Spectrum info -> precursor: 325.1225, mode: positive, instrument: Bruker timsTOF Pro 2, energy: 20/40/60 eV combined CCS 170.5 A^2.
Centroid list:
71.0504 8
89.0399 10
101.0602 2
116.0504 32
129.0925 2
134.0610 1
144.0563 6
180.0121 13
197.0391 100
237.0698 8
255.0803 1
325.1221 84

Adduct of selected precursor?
[M+H]+
What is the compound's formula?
C15H20N2O4S
Inferred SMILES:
Cc1cccc(S(=O)(=O)NC(C)COC2CCOC2)c1C#N
